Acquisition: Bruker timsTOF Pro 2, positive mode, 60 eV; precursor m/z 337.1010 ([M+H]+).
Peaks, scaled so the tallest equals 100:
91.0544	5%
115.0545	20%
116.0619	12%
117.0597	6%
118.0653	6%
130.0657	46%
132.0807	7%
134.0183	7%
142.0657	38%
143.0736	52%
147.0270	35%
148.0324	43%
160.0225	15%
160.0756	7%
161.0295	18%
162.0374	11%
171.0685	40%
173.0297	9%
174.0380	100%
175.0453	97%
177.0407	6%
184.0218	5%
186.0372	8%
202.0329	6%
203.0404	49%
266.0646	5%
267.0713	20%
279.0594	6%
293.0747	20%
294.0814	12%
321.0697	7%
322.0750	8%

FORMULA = C19H16N2O2S
SMILES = COc1ccccc1-c1nc(-c2ccc3c(c2)CCC(=O)N3)cs1
